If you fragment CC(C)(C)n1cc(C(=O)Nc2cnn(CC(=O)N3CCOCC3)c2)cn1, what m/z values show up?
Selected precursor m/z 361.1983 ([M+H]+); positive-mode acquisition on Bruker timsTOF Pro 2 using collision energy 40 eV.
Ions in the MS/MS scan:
190.0730[1000] C8H8N5O+
95.0244[544] C4H3N2O+
305.1362[506] C13H17N6O3+
100.0761[245] C5H10NO+
162.0541[117]
128.0710[64] C6H10NO2+
211.1198[46] C9H15N4O2+
287.1264[45] C13H15N6O2+
88.0764[43] C4H10NO+
86.0604[36] C4H8NO+
160.0620[35] C7H6N5+
161.0463[34] C7H5N4O+
246.1356[34] C12H16N5O+
151.0872[31] C8H11N2O+
96.0561[30] C4H6N3+
218.0684[29] C9H8N5O2+
237.0992[25] C10H13N4O3+
Ion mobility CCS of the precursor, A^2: 201.6
